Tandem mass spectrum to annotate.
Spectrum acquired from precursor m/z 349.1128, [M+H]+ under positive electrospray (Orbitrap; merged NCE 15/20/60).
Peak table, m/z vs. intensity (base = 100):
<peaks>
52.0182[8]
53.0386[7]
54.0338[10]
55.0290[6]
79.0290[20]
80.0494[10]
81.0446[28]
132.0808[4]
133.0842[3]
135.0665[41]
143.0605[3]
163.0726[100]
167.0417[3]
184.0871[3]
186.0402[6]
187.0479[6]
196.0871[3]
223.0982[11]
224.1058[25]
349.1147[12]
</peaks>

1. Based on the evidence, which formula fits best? C14H11F3N8
2. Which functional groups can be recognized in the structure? aniline nitrogen; benzene ring; imidazole; trifluoromethyl
3. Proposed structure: FC(F)(F)c1nc2ccccc2n1CCNc1ccc2nnnn2n1
